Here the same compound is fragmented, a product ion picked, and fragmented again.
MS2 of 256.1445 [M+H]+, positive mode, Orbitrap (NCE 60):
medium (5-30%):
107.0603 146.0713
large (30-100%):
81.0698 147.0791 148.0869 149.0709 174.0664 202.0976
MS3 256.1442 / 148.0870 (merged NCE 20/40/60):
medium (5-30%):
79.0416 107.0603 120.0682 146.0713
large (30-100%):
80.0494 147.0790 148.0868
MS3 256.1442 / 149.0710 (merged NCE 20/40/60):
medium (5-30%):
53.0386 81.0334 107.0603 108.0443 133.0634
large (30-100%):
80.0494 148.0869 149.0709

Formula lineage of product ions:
C15H18N3O+, minus C7H8O gives C8H10N3+
FORMULA: C15H17N3O
SMILES: Cc1nc2ccc(NC(=O)C3CC4CC4C3)cc2[nH]1
